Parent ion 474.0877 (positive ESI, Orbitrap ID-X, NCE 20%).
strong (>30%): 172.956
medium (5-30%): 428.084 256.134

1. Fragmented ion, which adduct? [M+H]+
2. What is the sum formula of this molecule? C24H21Cl2NO5
3. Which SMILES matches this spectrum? O(C)c1cccc(OC)c1-c1ccc(CC(NC(=O)c2c(Cl)cccc2Cl)C(=O)O)cc1
